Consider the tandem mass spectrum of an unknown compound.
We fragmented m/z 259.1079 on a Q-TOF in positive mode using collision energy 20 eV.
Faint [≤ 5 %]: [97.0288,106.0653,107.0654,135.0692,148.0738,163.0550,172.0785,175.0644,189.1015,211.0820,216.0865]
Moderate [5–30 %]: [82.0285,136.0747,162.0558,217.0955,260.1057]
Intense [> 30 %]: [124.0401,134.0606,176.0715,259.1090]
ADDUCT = [M+H]+
NEUTRAL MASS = 258.1004
PRECURSOR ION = C14H15N2O3+
FRAGMENTS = 162.0558 C9H8NO2+, 136.0747 C8H10NO+, 134.0606 C8H8NO+, 124.0401 C6H6NO2+, 82.0285 C4H4NO+
FORMULA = C14H14N2O3
SMILES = N1(C(=O)c2c(C)noc2C)CCOc2ccccc21
